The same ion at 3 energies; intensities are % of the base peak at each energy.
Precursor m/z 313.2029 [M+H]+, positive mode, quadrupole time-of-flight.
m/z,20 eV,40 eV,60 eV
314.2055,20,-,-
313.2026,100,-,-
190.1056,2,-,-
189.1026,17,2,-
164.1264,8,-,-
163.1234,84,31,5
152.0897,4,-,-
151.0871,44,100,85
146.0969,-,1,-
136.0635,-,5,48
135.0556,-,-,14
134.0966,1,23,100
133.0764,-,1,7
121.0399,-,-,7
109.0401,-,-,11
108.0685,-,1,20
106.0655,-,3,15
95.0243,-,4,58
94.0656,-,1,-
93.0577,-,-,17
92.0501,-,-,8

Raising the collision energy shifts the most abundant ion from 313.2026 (C18H25N4O+) to 134.0966 (C9H12N+).
FRAGMENTS: 189.1026 C11H13N2O+; 163.1234 C10H15N2+; 151.0871 C8H11N2O+; 136.0635 C7H8N2O+; 135.0556 C7H7N2O+; 134.0966 C9H12N+; 108.0685 C6H8N2+; 106.0655 C7H8N+
FORMULA: C18H24N4O
SMILES: CC(C)(C)c1n[nH]cc1C(=O)N1CCCC(c2ccccn2)C1
NAME: 2-[1-(3-tert-butyl-1H-pyrazole-4-carbonyl)piperidin-3-yl]pyridine
